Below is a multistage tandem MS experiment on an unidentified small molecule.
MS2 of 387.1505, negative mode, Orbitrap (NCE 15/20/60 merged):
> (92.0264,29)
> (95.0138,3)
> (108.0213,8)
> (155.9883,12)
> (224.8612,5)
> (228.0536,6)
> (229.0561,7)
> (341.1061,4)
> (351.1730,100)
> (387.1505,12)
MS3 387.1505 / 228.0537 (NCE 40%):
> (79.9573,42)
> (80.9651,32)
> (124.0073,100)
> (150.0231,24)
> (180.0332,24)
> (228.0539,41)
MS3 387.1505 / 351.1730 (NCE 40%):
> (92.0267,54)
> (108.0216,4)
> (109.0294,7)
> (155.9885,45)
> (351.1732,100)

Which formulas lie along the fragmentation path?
C18H28ClN2O3S-, minus ClH gives C18H27N2O3S-
{"adduct": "[M+Cl]-", "formula": "C18H28N2O3S", "class": "Benzene and substituted derivatives / Benzenesulfonamides", "smiles": "CC1CCN(CCC2CCCN2S(=O)(=O)c2cccc(O)c2)CC1"}
